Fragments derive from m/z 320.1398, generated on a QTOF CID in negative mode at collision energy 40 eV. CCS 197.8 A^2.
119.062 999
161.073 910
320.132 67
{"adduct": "[M-H]-", "neutral_mass": "321.1477", "candidate_formulas": "C19H19N3O2 (-2.0 ppm), C10H21FN7O2P (-2.4 ppm), C13H25Cl2N5 (-5.1 ppm), C12H24N3O5P (+5.4 ppm), C11H24ClN7S (-9.9 ppm); 33 CHNOPSFCl formulas within 10 ppm", "formula": "C19H19N3O2", "fragments": "161.073 C9H9N2O-; 119.062 C7H7N2-", "smiles": "N1Cc2ccccc2CC1C(=O)Nc1ccc2c(c1)NC(=O)CC2", "name": "N-(2-oxo-1,2,3,4-tetrahydroquinolin-7-yl)-1,2,3,4-tetrahydroisoquinoline-3-carboxamide"}
